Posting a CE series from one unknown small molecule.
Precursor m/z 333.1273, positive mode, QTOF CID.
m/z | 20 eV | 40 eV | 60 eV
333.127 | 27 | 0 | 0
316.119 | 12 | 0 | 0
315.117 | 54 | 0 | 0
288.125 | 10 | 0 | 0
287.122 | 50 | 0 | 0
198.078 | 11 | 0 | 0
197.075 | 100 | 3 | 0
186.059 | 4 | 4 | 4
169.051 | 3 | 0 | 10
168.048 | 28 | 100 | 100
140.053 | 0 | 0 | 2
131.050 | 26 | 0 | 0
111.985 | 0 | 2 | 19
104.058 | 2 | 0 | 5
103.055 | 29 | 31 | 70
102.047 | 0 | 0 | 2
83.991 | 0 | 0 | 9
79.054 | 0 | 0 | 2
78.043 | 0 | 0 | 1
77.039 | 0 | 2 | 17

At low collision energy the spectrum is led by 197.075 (C9H13N2OS+); at high energy, 168.048 (C8H10NOS+) takes over.
Question: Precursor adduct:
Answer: [M+H]+
Question: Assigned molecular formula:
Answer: C17H20N2O3S
Question: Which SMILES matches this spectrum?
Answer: CC(C)(C)c1nc(C(=O)NCC(C(=O)O)c2ccccc2)cs1
